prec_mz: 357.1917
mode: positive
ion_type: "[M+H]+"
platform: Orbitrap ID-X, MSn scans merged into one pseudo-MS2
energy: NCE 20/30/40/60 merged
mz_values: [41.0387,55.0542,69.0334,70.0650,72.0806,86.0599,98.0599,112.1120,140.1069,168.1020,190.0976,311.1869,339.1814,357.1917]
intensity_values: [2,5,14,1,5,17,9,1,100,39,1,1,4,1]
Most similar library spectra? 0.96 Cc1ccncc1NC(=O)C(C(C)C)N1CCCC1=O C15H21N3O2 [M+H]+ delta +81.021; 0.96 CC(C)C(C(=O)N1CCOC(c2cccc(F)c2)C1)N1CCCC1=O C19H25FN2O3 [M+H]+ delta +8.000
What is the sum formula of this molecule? C19H24N4O3
Identify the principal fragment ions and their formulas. 168.1020 C9H14NO2+, 140.1069 C8H14NO+, 98.0599 C5H8NO+, 86.0599 C4H8NO+, 69.0334 C4H5O+
Substructures: amide; lactam; methoxy; benzene ring; pyrazole
Candidate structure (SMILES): COc1ccccc1-c1cc(NC(=O)C(C(C)C)N2CCCC2=O)n[nH]1
